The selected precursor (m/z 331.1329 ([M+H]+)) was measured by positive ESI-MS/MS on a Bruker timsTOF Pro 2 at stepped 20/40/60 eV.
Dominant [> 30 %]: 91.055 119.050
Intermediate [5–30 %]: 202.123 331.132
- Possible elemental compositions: C17H19ClN4O (+2.7 ppm), C14H19FN2O6 (+8.8 ppm), C11H24Cl2N4O3 (+9.3 ppm); 63 CHNOPSFCl formulas within 10 ppm
- Formula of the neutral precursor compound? C17H19ClN4O
- Annotated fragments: 202.123 C13H16NO+; 119.050 C8H7O+; 91.055 C7H7+
- RDBE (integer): 10
- Assigned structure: Cc1ccc(C(=O)N2CCC(Nc3ncc(Cl)cn3)CC2)cc1
- What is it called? 5-chloro-N-[1-(4-methylbenzoyl)piperidin-4-yl]pyrimidin-2-amine
